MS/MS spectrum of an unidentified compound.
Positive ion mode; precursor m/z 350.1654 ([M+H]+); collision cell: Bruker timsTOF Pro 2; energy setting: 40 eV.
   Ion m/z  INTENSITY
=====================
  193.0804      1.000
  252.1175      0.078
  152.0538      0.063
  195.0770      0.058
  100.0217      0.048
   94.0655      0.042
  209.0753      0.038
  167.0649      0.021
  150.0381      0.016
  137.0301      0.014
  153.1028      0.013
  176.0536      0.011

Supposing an [M+H]+ ion, M works out to 350.1654 - 1.0073 = 349.1581 Da.
Q: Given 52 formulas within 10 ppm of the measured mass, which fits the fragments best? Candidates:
C13H24FN5O3S -0.8 ppm, 99%
C16H23N5O2S +2.5 ppm, 100%
C11H24ClN9S +5.0 ppm, 99%
C13H21F2N5O4 +5.6 ppm, 100%
C11H21F2N9S -7.9 ppm, 100%
Both C16H23N5O2S and C13H21F2N5O4 account for the product ions equally. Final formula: C16H23N5O2S (+2.5 ppm, RDBE 8).
Sub-formulas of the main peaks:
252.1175 C12H18N3OS+, loss of C4H6N2O
193.0804 C10H13N2S+, loss of C6H11N3O2
152.0538 C8H10NS+, loss of C8H14N4O2
100.0217 C4H6NS+, loss of C12H18N4O2
94.0655 C6H8N+, loss of C10H16N4O2S
Portions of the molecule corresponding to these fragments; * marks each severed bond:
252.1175 *C(C)N1CCC(NC(C)=O)(c2nc(C)cs2)C1
193.0804 *C(C)N1CCC(*)(c2nc(C)cs2)C1
100.0217 *c1nc(C)cs1
Candidate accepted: CCc1noc(C(C)N2CCC(NC(C)=O)(c3nc(C)cs3)C2)n1, C16H23N5O2S.
Chiral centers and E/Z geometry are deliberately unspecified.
